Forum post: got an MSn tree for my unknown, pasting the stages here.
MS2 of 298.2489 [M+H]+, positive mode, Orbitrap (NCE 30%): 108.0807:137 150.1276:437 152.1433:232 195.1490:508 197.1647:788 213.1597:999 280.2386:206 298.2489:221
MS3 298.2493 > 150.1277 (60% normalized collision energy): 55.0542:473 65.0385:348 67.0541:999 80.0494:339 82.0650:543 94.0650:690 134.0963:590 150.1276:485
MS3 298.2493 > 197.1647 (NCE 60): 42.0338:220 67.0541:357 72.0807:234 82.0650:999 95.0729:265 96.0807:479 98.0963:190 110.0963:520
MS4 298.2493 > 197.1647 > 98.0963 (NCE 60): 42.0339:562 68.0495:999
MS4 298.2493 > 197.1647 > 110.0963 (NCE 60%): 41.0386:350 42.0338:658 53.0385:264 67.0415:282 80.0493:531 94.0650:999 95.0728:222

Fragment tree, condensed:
C16H32N3O2+ -(C6H16N2O2)-> C10H16N+
C16H32N3O2+ -(C5H11NO)-> C11H21N2O+ -(C5H9NO)-> C6H12N+
C16H32N3O2+ -(C5H11NO)-> C11H21N2O+ -(C4H9NO)-> C7H12N+
Question: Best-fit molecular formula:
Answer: C16H31N3O2
Question: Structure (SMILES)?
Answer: CC(C)NC(=O)CN1CCC(O)(CN2CCCCC2)CC1
